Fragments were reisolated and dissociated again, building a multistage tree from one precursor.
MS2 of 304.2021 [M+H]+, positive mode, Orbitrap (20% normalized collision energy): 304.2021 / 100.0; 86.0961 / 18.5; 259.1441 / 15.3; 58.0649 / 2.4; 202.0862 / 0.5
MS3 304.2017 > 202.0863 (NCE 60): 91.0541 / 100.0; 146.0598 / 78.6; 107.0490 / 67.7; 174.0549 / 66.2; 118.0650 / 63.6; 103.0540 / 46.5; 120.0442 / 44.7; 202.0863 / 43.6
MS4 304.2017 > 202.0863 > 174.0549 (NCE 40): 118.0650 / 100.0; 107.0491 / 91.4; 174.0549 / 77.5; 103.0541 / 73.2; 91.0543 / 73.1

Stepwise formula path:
C17H26N3O2+ -(C5H14N2)-> C12H12NO2+ -(C2H4)-> C10H8NO2+
FORMULA	C17H25N3O2
CLASS	Phenylpropanoids and polyketides > Coumarins and derivatives
SMILES	CN(C)CCCNCCCNc1cc(=O)oc2ccccc12
